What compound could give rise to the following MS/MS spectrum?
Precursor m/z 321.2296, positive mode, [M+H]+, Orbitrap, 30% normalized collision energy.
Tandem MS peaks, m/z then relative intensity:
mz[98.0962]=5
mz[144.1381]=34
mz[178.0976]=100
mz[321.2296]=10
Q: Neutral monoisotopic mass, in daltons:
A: 320.2212
Q: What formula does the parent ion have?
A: C17H29N4O2+
Q: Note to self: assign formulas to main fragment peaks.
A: 178.0976 C9H12N3O+, 144.1381 C8H18NO+, 98.0962 C6H12N+
Q: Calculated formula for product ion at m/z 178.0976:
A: C9H12N3O+
Q: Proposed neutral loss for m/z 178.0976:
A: C8H17NO
Q: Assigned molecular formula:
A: C17H28N4O2
Q: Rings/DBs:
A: 6
Q: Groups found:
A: urea; piperidine; pyrimidine
Q: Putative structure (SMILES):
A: CCOCC1CCCN(C(=O)Nc2cnc(C(C)(C)C)nc2)C1
